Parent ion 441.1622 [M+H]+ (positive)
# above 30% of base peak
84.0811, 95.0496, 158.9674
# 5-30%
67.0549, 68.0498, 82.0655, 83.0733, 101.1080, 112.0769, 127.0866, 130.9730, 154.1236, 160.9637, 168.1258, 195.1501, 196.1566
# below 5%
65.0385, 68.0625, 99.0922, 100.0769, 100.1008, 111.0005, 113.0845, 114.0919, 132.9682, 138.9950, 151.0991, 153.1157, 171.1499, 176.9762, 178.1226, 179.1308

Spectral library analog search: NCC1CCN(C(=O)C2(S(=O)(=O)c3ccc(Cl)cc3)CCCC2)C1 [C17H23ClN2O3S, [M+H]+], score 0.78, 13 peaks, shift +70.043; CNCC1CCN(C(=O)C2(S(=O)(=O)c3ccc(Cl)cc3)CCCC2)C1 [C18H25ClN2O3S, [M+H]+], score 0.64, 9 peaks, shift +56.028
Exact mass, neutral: 440.1537
Elemental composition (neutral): C21H29ClN2O4S
Diagnostic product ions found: 84.0811 = tetrahydropyridinium (piperidine type)
Contained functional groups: amide; sulfone; benzene ring; piperidine; aryl chloride
Elucidated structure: CC(C)C(=O)N1CCC(NC(=O)C2(S(=O)(=O)c3ccc(Cl)cc3)CCCC2)CC1
MS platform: Bruker timsTOF Pro 2
CE: 60 eV
Collision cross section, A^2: 200.3
